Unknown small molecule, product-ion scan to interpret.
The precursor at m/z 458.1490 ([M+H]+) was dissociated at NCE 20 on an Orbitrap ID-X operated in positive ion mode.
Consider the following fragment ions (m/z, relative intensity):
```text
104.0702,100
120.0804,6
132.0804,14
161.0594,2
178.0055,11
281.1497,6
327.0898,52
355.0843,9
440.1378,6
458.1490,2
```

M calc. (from [M+H]+): 458.1490 - 1.0073 = 457.1417 Da
Accurate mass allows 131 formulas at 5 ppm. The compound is C23H24ClN3O5 (+2.8 ppm, 13 rings plus double bonds).
So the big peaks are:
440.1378 C23H23ClN3O4+, loss of water (H2O)
355.0843 C19H16ClN2O3+, loss of C4H9NO2
327.0898 C18H16ClN2O2+, loss of C5H9NO3
281.1497 C14H21N2O4+, loss of C9H4ClNO
178.0055 C9H5ClNO+, loss of C14H20N2O4
132.0804 C9H10N+, loss of C14H15ClN2O5
120.0804 C8H10N+, loss of C15H15ClN2O5
104.0702 C4H10NO2+, loss of C19H15ClN2O3
Interpreted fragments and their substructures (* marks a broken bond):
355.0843 *C(=O)C(O)C(Cc1ccccc1)NC(=O)c1cc2cc(Cl)ccc2[nH]1
327.0898 *C(O)C(Cc1ccccc1)NC(=O)c1cc2cc(Cl)ccc2[nH]1
281.1497 *NC(Cc1ccccc1)C(O)C(=O)N1CC(O)C(O)C1
178.0055 *C(=O)c1cc2cc(Cl)ccc2[nH]1
Identified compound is Ingliforib; C23H24ClN3O5; O=C(NC(Cc1ccccc1)C(O)C(=O)N1CC(O)C(O)C1)c1cc2cc(Cl)ccc2[nH]1
